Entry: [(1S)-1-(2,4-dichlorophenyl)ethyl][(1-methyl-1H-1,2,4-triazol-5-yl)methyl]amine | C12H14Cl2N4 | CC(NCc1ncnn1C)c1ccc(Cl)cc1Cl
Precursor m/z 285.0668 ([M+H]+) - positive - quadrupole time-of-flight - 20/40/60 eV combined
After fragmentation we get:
**BIG PEAKS (>30%)** 102.0468; 137.0155; 172.9922
**MID-SIZE PEAKS (5-30%)** 75.0236; 84.0562; 96.0561; 101.0391; 113.0826
**SMALL PEAKS (<5%)** 129.0450
CCS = 160.1
